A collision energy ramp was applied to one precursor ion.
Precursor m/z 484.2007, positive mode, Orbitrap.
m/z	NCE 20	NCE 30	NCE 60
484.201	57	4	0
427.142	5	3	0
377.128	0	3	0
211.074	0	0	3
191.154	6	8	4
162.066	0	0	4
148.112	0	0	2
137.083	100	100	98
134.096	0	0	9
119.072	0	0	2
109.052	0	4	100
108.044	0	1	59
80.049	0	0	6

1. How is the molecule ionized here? [M+H]+
2. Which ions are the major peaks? 109.052 C6H7NO+; 108.044 C6H6NO+
3. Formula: C24H29N5O4S
4. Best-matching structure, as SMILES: CCOc1ccc(NS(=O)(=O)c2cc(C(=O)N3CCN(c4cccc(C)c4)C(C)C3)n[nH]2)cc1
